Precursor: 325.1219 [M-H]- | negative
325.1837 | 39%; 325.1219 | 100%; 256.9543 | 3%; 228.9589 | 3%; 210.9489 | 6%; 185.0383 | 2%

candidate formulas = C12H20F2N2O6 (+0.7 ppm), C15H22N2O4S (-2.6 ppm), C19H14N6 (+3.6 ppm), C11H15F5N6 (+4.1 ppm); 28 CHNOPSFCl formulas within 5 ppm
formula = C15H22N2O4S
instrument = Orbitrap ID-X
collision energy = 20% (normalized)
